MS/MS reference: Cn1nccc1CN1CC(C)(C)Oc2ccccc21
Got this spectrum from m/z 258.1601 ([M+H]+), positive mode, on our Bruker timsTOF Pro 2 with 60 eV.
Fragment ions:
+++, > 30 % at m/z 93.034,95.060,120.045,148.076.
++, 5–30 % at m/z 65.039,68.050,77.039,79.054,80.050,83.061,91.054,92.050,107.050,120.081,122.060,133.053,134.060,146.061,160.076.
+, ≤ 5 % at m/z 176.107.
